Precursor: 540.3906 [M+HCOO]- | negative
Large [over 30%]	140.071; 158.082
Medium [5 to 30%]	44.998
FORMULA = C29H53NO5
CLASS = Carboxylic acids and derivatives / Amino acids, peptides, and analogues
NAME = orlistat
SMILES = CCCCCCCCCCCC(CC1OC(=O)C1CCCCCC)OC(=O)C(CC(C)C)NC=O
INSTRUMENT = Orbitrap ID-X
COLLISION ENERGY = NCE 20
